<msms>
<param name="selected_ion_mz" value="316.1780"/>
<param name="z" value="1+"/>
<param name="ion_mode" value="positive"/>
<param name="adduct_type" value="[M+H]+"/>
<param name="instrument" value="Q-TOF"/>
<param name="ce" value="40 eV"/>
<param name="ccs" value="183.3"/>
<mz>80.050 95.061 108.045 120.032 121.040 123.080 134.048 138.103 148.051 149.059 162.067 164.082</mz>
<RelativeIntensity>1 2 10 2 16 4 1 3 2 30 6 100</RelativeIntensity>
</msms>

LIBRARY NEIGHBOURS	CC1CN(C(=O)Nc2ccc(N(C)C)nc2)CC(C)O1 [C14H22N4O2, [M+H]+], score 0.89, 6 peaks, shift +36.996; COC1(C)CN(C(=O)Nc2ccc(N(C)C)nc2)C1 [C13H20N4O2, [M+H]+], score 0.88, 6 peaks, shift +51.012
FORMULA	C16H21N5O2
FRAGMENTS	164.082 C8H10N3O+, 162.067 C8H8N3O+, 121.040 C6H5N2O+, 108.045 C6H6NO+
RDBE	9
GROUPS	urea, pyridine
SMILES	CCOc1ncccc1CNC(=O)Nc1ccc(N(C)C)nc1
